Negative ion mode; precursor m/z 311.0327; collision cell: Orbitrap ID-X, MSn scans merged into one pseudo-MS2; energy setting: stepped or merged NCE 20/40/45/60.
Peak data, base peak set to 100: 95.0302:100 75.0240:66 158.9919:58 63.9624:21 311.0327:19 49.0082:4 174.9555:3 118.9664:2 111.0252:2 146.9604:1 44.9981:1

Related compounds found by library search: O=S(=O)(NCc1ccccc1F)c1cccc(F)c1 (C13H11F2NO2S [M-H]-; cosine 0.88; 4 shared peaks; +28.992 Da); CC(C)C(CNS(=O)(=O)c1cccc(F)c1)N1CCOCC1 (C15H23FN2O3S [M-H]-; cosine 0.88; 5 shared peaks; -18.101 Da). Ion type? [M-H]-. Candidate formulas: C9H9F4N4O2P (+0.2 ppm), C13H13FN2O2S2 (-0.9 ppm), C7H12F4N2O5S (-1.1 ppm), C9H16ClF3O4S (-3.3 ppm); 46 CHNOPSFCl formulas within 5 ppm. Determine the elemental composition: C13H13FN2O2S2. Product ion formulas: 158.9919 C6H4FO2S-, 95.0302 C6H4F-, 75.0240 C6H3-, 63.9624 O2S-. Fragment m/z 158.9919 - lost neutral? C7H8N2S. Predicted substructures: sulfonamide, benzene ring, thiazole, aryl fluoride. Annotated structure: O=S(=O)(Nc1nc2c(s1)CCCC2)c1ccc(F)cc1.
